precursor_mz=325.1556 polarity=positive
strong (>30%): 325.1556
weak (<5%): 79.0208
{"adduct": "[M+Na]+", "formula": "C14H26N2O3S", "groups": "amide; sulfonamide; pyrrolidine", "smiles": "CC1(C)C(C(=O)NCC2CCN(S(C)(=O)=O)C2)C1(C)C", "instrument": "Orbitrap ID-X", "collision_energy": "20% (normalized)"}
